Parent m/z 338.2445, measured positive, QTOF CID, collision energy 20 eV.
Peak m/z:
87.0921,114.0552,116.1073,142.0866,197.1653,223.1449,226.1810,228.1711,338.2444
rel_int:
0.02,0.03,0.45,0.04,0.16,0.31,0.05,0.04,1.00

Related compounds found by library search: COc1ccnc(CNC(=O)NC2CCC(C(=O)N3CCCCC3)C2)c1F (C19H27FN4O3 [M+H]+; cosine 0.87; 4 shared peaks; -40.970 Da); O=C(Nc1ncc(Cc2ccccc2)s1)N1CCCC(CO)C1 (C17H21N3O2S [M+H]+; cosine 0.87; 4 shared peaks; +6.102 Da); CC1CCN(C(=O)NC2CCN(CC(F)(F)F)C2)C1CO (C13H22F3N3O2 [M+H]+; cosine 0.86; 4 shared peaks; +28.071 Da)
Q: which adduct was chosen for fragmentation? [M+H]+
Anyone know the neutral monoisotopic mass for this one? 337.2365
Formula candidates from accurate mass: C11H31N9OS (0.0 ppm), C18H31N3O3 (+2.0 ppm), C16H33F2N3S (+2.7 ppm), C17H36ClNO3 (-3.4 ppm), C23H31NO (-9.9 ppm); 17 CHNOPSFCl formulas within 10 ppm
Molecular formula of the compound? C18H31N3O3
Can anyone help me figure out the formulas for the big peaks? 228.1711 C11H22N3O2+; 223.1449 C12H19N2O2+; 197.1653 C11H21N2O+; 142.0866 C7H12NO2+; 116.1073 C6H14NO+
Groups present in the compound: amide; alcohol; urea; pyrrolidine
Assigned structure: O=C(C1CCCCC1)N1CCC(NC(=O)N2CCCC2CCO)C1
